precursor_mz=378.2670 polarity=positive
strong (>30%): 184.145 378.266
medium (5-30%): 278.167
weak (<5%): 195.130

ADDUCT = [M+H]+
FORMULA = C20H32FN5O
FRAGMENTS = 278.167 C15H21FN3O+, 195.130 C11H16FN2+, 184.145 C9H18N3O+
GROUPS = tertiary amine, aniline nitrogen, urea, benzene ring, piperidine, piperazine, aryl fluoride
SMILES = CC(CN1CCN(C)CC1)NC(=O)N1CCC(Nc2ccccc2F)CC1
INSTRUMENT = Bruker timsTOF Pro 2
COLLISION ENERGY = 20 eV
CCS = 198.7
